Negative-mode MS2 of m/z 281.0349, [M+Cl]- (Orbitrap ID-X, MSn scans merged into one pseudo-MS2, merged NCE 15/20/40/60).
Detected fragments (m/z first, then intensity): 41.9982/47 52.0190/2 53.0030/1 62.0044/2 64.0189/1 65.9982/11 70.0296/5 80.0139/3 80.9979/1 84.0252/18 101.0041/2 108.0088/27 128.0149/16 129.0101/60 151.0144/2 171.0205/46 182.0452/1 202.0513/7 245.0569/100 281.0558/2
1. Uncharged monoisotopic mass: 246.0652
2. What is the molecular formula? C9H11FN2O5
3. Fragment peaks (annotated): 245.0569 C9H10FN2O5-, 171.0205 C9H3N2O2-, 129.0101 C4H2FN2O2-, 108.0088 C5H2NO2-, 41.9982 CNO-
4. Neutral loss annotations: ClH (hydrogen chloride) to 245.0569
5. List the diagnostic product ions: 41.9982 = cyanate
6. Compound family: 5-deoxyribonucleosides
7. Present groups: alcohol; pyrimidine; aryl fluoride
8. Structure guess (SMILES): OC1C(O)C(C)OC1n1cc(F)c(=O)[nH]c1=O
9. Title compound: doxifluridine
